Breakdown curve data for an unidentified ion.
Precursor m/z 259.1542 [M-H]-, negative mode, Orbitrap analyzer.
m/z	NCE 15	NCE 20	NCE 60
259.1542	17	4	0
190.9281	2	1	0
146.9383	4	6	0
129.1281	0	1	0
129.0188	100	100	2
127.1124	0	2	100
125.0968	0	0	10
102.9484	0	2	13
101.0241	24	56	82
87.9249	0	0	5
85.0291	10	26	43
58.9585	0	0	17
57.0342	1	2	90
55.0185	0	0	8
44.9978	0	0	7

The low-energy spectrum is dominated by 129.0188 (C5H5O4-), the high-energy spectrum by 127.1124 (C8H15O-).
Q: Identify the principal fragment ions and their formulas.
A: 129.0188 C5H5O4-; 127.1124 C8H15O-; 125.0968 C8H13O-; 101.0241 C4H5O3-; 85.0291 C4H5O2-; 57.0342 C3H5O-
Q: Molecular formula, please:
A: C13H24O5
Q: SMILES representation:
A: CCCCCCCCOC(=O)C(O)CCC(=O)O
